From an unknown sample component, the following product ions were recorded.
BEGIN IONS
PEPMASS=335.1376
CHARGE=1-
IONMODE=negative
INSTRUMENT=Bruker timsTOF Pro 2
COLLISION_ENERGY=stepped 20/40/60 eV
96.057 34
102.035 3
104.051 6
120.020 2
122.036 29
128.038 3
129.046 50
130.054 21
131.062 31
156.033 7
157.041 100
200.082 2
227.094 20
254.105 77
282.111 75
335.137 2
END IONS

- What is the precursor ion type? [M-H]-
- From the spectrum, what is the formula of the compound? C16H16N8O
- Inferred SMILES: Cc1cc(NC(=O)Cc2ccc(-n3cnnn3)cc2)n(CCC#N)n1
